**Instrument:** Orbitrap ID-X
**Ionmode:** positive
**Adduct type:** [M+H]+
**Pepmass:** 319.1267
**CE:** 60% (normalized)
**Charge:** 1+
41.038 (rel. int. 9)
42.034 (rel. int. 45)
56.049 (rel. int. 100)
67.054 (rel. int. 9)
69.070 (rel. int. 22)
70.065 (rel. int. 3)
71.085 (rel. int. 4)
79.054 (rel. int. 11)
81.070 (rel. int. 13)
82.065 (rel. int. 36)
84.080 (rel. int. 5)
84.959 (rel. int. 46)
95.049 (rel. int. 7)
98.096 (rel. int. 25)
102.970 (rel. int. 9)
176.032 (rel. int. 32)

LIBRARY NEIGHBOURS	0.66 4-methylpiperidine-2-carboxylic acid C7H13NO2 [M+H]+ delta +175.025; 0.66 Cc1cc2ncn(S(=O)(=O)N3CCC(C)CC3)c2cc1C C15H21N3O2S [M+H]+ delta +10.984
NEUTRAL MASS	318.1191
CANDIDATE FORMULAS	C10H23ClN2O7 (+0.1 ppm), C14H17F3N2O3 (+0.9 ppm), C16H21ClF2O2 (-1.2 ppm); 29 CHNOPSFCl formulas within 5 ppm
FORMULA	C14H17F3N2O3
RDBE	6
GROUPS	alcohol, urea, benzene ring, piperidine, trifluoromethyl
SMILES	O=C(Nc1ccc(OC(F)(F)F)cc1)N1CCC(C)(O)CC1
